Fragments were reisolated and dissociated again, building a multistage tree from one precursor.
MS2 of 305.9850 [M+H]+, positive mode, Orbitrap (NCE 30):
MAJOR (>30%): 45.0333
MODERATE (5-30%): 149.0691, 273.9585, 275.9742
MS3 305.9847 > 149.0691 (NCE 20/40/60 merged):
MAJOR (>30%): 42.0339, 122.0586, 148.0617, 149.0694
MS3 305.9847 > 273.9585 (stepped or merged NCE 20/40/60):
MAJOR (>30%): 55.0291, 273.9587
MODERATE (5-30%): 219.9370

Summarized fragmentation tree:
C7H9IN5O+ -(CH2IO)-> C6H7N5+
C7H9IN5O+ -(CH4O)-> C6H5IN5+
- Chemical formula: C7H8IN5O
- Annotated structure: COCn1ncnc1-n1cc(I)cn1
- What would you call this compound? 5-(4-iodo-1H-pyrazol-1-yl)-1-(methoxymethyl)-1H-1,2,4-triazole
